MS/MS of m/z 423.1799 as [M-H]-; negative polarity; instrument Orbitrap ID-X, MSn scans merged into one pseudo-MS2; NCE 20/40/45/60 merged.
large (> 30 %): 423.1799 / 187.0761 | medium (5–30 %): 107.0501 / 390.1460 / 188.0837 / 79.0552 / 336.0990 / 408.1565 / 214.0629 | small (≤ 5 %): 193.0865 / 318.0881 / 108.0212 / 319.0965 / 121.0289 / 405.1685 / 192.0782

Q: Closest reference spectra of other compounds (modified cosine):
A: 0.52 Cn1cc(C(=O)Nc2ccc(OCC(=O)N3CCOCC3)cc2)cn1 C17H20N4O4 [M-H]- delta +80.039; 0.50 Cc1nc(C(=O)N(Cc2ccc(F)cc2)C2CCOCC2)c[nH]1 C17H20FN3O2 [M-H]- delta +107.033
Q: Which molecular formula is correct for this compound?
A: C25H28O6
Q: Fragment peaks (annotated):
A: 390.1460 C24H22O5-; 188.0837 C12H12O2-; 187.0761 C12H11O2-; 107.0501 C7H7O-; 79.0552 C6H7-
Q: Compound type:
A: Stilbenes
Q: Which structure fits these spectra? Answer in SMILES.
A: COc1c(CC(=O)c2cc3c(cc2O)OC(C)(C)C(O)C3)ccc2c1C=CC(C)(C)O2
Q: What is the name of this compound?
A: Dihydromunduletone
